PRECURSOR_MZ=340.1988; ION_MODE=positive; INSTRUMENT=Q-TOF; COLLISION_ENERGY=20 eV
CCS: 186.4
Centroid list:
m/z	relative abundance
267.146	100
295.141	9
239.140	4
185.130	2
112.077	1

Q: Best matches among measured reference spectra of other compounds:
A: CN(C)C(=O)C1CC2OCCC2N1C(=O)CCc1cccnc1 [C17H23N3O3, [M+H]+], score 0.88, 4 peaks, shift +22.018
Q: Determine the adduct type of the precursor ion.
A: [M+H]+
Q: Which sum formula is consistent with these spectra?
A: C15H25N5O4
Q: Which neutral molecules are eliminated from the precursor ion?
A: C2H7N (dimethylamine or ethylamine) to 295.141
Q: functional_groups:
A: amide, methoxy
Q: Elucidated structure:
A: CCNC(=O)C(NC(=O)c1cn(C2COCC2OC)nn1)C(C)C
